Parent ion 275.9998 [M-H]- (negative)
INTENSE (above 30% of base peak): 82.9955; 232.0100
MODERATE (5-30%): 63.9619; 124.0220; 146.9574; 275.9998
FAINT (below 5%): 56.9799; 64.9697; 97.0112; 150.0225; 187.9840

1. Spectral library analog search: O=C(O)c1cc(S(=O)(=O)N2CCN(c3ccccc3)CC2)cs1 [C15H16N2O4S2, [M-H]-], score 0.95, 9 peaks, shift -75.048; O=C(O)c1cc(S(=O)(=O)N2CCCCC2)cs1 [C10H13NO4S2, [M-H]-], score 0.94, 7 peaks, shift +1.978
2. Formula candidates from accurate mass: C10H10ClFNO3P (0.0 ppm), C8H7NO10 (+0.3 ppm), C11H10Cl2FNO2 (-0.7 ppm), C9H11NO5S2 (-2.8 ppm), C14H9Cl2NO (+3.5 ppm); 21 CHNOPSFCl formulas within 5 ppm
3. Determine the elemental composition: C9H11NO5S2
4. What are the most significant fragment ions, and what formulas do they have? 232.0100 C8H10NO3S2-, 187.9840 C6H6NO2S2-, 146.9574 C4H3O2S2-, 82.9955 C4H3S-, 63.9619 O2S-
5. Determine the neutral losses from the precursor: CO2 (carbon dioxide) to 232.0100
6. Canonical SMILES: O=C(O)c1cc(S(=O)(=O)N2CCOCC2)cs1
7. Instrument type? Orbitrap ID-X
8. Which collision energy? merged NCE 15/20/60
